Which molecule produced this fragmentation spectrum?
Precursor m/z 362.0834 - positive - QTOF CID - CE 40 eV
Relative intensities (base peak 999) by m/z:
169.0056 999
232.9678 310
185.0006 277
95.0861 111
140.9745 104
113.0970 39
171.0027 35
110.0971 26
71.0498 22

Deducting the [M+H]+ adduct from the precursor gives 362.0834 - 1.0073 = 361.0761 Da.
114 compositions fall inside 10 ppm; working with C15H20ClNO5S (+2.9 ppm; RDBE 6).
Sub-formulas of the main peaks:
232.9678 C8H6ClO4S+, loss of C7H15NO
169.0056 C8H6ClO2+, loss of C7H15NO3S
140.9745 C6H2ClO2+, loss of C9H19NO3S
113.0970 C7H13O+, loss of C8H8ClNO4S
95.0861 C7H11+, loss of C8H10ClNO5S
Here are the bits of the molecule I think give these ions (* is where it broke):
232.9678 *S(=O)(=O)c1cc2c(cc1Cl)OCCO2
169.0056 *c1cc2c(cc1Cl)OCCO2
113.0970 *CCC1CCCCO1
The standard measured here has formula C15H20ClNO5S and structure O=S(=O)(NCCC1CCCCO1)c1cc2c(cc1Cl)OCCO2.
